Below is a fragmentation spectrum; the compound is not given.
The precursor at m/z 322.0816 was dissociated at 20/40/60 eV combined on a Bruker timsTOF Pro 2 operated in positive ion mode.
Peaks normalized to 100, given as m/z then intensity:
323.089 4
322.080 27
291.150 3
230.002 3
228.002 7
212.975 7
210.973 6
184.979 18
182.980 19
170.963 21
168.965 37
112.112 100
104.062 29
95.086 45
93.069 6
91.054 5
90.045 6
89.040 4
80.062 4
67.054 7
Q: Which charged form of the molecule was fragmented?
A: [M+H-H2O]+
Q: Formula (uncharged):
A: C16H22BrNO2
Q: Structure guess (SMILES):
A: C1CCC(O)CC1CNC(=O)CCc1ccc(Br)cc1
